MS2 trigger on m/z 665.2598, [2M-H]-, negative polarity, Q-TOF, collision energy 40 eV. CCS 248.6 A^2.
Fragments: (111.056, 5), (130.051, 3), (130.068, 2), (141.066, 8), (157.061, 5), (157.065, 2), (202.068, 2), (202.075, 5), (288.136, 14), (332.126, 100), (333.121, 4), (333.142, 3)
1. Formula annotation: C16H19N3O5
2. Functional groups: carboxylic acid, methoxy, tertiary amine, benzene ring, morpholine
3. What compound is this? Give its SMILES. n1c(-c2ccc(C)c(OC)c2)noc1CN1CCOCC1C(=O)O
